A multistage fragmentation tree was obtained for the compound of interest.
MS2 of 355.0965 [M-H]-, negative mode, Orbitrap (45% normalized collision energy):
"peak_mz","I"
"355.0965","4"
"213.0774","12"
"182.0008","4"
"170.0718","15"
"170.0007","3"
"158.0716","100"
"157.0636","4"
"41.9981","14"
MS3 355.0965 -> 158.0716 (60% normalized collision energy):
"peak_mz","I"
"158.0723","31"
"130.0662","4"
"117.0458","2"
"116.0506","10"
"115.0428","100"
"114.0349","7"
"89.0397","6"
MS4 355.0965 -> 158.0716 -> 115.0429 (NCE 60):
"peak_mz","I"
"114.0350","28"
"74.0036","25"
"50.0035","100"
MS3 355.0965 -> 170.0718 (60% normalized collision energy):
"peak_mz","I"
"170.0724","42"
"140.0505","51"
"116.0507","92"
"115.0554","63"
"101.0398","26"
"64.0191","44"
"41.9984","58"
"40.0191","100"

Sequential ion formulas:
C18H16ClN4O2- -(C9H8ClNO2)-> C9H8N3- -(CH3N2)-> C8H5N-
C18H16ClN4O2- -(C8H8ClNO2)-> C10H8N3-
Formula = C18H17ClN4O2
Smiles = COc1cc(Cl)cc(C(=O)NCCc2nc(-c3ccccc3)n[nH]2)c1
